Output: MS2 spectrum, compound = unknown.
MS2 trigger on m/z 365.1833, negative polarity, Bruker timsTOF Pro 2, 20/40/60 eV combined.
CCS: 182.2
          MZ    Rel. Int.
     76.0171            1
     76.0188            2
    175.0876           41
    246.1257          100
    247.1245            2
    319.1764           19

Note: [M+HCOO]- assumed; M = 365.1833 - 44.9982 = 320.1851 Da.
For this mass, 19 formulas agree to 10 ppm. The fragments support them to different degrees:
C16H24N4O3 +0.8 ppm, 99%
C9H24N10OS -1.3 ppm, 75%
C14H21FN8 -6.9 ppm, 100%
C12H20N10O +9.2 ppm, 100%
Both C16H24N4O3 and C14H21FN8 account for the product ions equally. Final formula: C16H24N4O3 (+0.8 ppm, RDBE 7).
Candidate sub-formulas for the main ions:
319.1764 C16H23N4O3-, loss of formic acid from the adduct (CH2O2)
246.1257 C13H16N3O2-, loss of C4H9NO3
175.0876 C10H11N2O-, loss of C7H14N2O4
Fragment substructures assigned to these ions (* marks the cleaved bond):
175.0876 *c1ccc(N2CCCC(*)(O)C2)nc1
Record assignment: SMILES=CCNC(=O)c1ccc(N2CCCC(O)(CC(=O)NC)C2)nc1; formula=C16H24N4O3
